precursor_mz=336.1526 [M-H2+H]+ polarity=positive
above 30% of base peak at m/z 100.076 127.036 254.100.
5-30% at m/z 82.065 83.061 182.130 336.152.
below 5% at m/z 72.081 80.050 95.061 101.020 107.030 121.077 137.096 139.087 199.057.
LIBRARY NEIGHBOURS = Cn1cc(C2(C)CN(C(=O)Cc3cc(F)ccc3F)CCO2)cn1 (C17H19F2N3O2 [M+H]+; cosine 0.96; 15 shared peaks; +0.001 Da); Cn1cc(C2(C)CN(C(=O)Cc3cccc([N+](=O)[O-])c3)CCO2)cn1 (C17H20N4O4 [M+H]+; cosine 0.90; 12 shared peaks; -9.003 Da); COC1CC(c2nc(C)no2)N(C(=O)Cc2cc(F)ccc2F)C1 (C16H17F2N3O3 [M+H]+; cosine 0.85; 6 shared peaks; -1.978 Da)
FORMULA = C14H22F3N3O3
PRECURSOR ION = C14H21F3N3O3+
FRAGMENTS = 127.036 C4H6F3O+; 100.076 C5H10NO+; 83.061 C4H7N2+
RDBE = 4
GROUPS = amide, lactam, secondary amine, piperidine, piperazine, trifluoromethyl
SMILES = O=C(CCOCC(F)(F)F)N1CCCC(N2CCNCC2=O)C1
NAME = 1-{1-[3-(2,2,2-trifluoroethoxy)propanoyl]piperidin-3-yl}piperazin-2-one
INSTRUMENT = Bruker timsTOF Pro 2
COLLISION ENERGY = 20/40/60 eV combined
CCS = 166.7
